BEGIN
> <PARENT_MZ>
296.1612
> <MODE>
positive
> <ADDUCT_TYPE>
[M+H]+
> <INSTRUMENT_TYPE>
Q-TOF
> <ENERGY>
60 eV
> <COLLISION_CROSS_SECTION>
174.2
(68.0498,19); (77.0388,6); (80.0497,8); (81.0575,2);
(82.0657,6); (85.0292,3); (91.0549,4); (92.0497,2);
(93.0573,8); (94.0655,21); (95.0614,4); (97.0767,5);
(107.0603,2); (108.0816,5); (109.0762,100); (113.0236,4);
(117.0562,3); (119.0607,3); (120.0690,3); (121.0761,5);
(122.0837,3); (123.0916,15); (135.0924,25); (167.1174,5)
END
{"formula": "C14H21N3O4", "groups": "carboxylic acid; amide; methoxy; pyrazole", "smiles": "COCCn1nc(C)c(CNC(=O)C2CC2C(=O)O)c1C"}
